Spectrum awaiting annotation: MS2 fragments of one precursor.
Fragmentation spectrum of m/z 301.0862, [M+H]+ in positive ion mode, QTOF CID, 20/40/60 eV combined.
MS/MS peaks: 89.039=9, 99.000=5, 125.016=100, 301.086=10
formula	C15H13ClN4O
smiles	C=CCn1cnc2c(cnn2Cc2ccc(Cl)cc2)c1=O
name	1-[(4-chlorophenyl)methyl]-5-(prop-2-en-1-yl)-1H,4H,5H-pyrazolo[3,4-d]pyrimidin-4-one
